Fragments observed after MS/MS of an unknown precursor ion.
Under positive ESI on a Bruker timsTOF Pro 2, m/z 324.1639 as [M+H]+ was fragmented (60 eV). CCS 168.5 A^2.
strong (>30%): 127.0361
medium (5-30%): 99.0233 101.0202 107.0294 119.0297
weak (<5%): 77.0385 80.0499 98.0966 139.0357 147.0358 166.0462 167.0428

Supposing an [M+H]+ ion, M works out to 324.1639 - 1.0073 = 323.1566 Da.
Accurate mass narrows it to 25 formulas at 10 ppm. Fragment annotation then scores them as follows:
C10H25N7OS2 +1.3 ppm, 81%
C15H19F2N5O +2.7 ppm, 100%
C12H23F2N5OS -7.8 ppm, 80%
C10H22FN7O2S +8.2 ppm, 81%
Only C15H19F2N5O explains m/z 107.0294, assigning it to C7H4F+; C10H25N7OS2 does not.
Scoring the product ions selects C15H19F2N5O (mass error +2.7 ppm, RDBE 8).
My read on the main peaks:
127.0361 C7H5F2+, loss of C8H15N5O
107.0294 C7H4F+, loss of C8H16FN5O
Give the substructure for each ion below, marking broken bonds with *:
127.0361 *Cc1cc(F)ccc1F
Solution: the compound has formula C15H19F2N5O and SMILES COC1CCN(c2nnnn2Cc2cc(F)ccc2F)CC1C.
